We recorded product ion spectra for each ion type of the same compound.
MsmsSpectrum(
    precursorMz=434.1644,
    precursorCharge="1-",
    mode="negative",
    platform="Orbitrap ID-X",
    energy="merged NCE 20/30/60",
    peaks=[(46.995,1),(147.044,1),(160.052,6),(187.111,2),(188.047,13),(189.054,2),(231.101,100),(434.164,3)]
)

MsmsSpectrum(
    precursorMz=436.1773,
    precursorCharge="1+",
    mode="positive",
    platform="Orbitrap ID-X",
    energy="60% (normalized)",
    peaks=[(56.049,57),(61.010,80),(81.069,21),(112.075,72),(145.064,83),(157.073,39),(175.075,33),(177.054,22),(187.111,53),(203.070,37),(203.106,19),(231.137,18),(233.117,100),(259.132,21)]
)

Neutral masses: 435.1717 from 434.1644 as [M-H]-, 435.1700 from 436.1773 as [M+H]+.
formula: C22H29NO6S
fragments: from the [M+H]+ precursor, 233.117 C14H17O3+; 145.064 C10H9O+; 112.075 C6H10NO+; 61.010 C2H5S+; 56.049 C3H6N+
class: Carboxylic acids and derivatives
smiles: CCCCc1cc(=O)oc2c(C)c(OC(C)C(=O)NC(CCSC)C(=O)O)ccc12
name: EiM07-16990
